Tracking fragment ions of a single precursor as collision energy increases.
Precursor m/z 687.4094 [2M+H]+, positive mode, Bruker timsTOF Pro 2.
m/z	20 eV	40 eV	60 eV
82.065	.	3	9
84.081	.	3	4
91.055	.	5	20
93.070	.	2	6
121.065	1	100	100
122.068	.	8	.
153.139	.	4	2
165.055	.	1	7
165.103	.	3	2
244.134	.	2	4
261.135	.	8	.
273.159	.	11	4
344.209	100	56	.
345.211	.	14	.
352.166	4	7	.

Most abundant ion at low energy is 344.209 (C18H26N5O2+); at high energy it is 121.065 (C8H9O+).
formula: C18H25N5O2
smiles: n1(C2CCNCC2)nnc(C(=O)N(C)Cc2ccccc2OC)c1C
